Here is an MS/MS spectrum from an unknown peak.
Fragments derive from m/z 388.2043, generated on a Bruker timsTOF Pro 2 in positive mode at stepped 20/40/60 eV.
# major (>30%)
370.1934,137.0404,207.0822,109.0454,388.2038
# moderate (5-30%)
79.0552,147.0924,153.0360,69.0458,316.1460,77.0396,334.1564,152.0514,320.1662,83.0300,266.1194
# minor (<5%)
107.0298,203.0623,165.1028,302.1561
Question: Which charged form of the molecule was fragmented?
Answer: [M+H]+
Question: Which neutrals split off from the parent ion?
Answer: H2O (water) to 370.1934
Question: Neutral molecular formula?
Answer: C21H26FN3O3
Question: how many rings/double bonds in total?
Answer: 10
Question: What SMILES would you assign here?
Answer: O=C(NC1CC(Cn2cccn2)CC1O)c1ccc(F)c(COCC2CC2)c1
